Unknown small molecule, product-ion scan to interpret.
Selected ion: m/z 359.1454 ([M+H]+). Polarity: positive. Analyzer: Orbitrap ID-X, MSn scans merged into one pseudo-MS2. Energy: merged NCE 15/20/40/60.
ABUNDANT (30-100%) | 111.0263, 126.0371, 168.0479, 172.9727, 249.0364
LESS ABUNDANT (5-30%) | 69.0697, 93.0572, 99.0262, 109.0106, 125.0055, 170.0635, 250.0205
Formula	C16H26N2O3S2
Smiles	CC(=O)NCCc1ccc(S(=O)(=O)NC2CCCCCCC2)s1
